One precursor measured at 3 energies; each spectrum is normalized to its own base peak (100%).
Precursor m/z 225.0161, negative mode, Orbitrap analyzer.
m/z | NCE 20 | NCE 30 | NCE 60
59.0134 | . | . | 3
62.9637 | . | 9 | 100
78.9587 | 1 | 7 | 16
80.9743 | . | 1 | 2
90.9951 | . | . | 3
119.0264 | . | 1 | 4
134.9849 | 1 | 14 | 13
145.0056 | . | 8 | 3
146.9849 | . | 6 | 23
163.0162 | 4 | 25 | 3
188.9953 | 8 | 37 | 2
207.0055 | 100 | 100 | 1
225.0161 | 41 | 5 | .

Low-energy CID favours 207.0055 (C6H8O6P-), whereas high-energy CID favours 62.9637 (O2P-).
Ionization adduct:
[M-H]-
Formula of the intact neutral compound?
C6H11O7P
Deduced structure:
O=C(O)CCC(CP(=O)(O)O)C(=O)O
What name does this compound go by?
2-(phosphonomethyl)pentanedioic acid
